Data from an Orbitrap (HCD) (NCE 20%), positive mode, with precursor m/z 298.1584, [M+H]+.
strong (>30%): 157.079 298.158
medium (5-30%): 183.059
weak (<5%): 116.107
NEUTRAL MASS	297.1511
PRECURSOR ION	C14H24N3O2S+
FRAGMENTS	183.059 C8H11N2OS+, 157.079 C7H13N2S+, 116.107 C6H14NO+
FORMULA	C14H23N3O2S
RDBE	5
GROUPS	alcohol; urea; thiazole
SMILES	CC(C)(C)c1cnc(NC(=O)NC2CC(O)C2(C)C)s1
